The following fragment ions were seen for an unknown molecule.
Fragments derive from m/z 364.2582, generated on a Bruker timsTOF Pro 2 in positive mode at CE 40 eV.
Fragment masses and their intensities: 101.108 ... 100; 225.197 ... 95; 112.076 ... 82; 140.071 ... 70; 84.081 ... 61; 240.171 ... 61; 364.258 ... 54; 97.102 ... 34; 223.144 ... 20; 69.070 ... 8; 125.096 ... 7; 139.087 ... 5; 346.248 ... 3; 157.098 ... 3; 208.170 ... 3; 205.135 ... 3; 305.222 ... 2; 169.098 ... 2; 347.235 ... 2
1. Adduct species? [M+H]+
2. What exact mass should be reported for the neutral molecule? 363.2522
3. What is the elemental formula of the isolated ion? C20H34N3O3+
4. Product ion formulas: 240.171 C12H22N3O2+, 225.197 C13H25N2O+, 223.144 C12H19N2O2+, 140.071 C7H10NO2+, 112.076 C6H10NO+, 101.108 C5H13N2+, 97.102 C7H13+, 84.081 C5H10N+
5. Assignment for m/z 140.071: C7H10NO2+
6. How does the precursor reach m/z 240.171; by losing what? C8H12O
7. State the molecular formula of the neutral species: C20H33N3O3
8. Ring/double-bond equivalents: 6
9. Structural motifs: amide; lactam; pyrrolidine
10. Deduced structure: C1(C(=O)N2CC(C)C(NC(=O)CC3CCCCC3)C2)CCNC(=O)CC1
